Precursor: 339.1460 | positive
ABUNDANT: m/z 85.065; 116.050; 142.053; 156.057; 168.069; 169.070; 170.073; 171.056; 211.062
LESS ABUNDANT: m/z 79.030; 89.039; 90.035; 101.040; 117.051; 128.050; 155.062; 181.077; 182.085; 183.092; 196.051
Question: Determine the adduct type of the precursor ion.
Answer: [M+H]+
Question: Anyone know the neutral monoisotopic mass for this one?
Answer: 338.1379
Question: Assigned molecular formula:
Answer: C18H18N4O3
Question: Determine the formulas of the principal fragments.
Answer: 211.062 C11H7N4O+; 171.056 C10H7N2O+; 142.053 C9H6N2+
Question: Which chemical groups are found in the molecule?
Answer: methoxy; benzene ring; pyrimidine
Question: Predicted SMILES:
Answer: COCC1(Cc2nc(-c3ccc(Oc4ncccn4)cc3)no2)CC1
Question: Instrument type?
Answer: Bruker timsTOF Pro 2
Question: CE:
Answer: 60 eV
